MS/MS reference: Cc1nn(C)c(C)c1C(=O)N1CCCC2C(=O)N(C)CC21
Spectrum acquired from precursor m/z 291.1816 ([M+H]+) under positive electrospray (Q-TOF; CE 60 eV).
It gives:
strong (>30%): 99.0555 111.0557 [C5H7N2O+] 137.0712 [C7H9N2O+]
medium (5-30%): 68.0500 [C4H6N+] 77.0390 [C6H5+] 79.0545 [C6H7+] 80.0498 [C5H6N+] 81.0699 [C6H9+] 82.0652 [C5H8N+] 83.0608 [C4H7N2+] 85.0765 [C4H9N2+] 94.0658 [C6H8N+] 96.0444 [C5H6NO+] 96.0808 [C6H10N+] 97.0523 109.0756 [C6H9N2+] 110.0605 [C6H8NO+] 122.0478 [C6H6N2O+] 125.0703 [C6H9N2O+] 153.1031 [C8H13N2O+]
Collision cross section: 172.7
